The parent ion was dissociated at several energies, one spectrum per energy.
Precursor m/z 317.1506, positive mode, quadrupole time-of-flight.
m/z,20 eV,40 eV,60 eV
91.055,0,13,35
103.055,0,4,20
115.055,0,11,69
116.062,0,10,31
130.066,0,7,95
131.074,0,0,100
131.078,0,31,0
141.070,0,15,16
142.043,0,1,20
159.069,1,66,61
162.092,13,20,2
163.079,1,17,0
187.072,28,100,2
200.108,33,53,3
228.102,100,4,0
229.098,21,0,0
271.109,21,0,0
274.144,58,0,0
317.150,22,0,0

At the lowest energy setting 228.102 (C14H14NO2+) is the base peak; at the highest, 131.074 (C9H9N+) is.
Adduct: [M+H]+. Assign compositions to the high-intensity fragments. 274.144 C16H20NO3+; 271.109 C15H15N2O3+; 229.098 C13H13N2O2+; 228.102 C14H14NO2+; 200.108 C13H14NO+; 162.092 C10H12NO+; 159.069 C10H9NO+; 142.043 C10H6O+. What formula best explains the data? C17H20N2O4. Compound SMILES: C=CCOc1ccc(C2NC(=O)NC(C)=C2C(=O)OCC)cc1.
